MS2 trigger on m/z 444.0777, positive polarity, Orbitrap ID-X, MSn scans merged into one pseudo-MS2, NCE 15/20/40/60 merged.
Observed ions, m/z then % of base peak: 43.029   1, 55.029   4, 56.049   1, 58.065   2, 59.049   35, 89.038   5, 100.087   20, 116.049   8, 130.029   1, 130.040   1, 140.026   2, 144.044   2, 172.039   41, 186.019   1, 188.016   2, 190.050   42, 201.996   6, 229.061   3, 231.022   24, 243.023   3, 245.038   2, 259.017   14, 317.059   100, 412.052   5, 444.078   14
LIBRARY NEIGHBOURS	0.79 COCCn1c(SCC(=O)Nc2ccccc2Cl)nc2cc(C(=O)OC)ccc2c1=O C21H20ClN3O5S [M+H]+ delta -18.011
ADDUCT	[M+H]+
NEUTRAL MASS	443.0707
FORMULA	C21H18ClN3O4S
SMILES	COCCn1c(SCC(=O)Nc2ccccc2Cl)nc2c(oc3ccccc32)c1=O
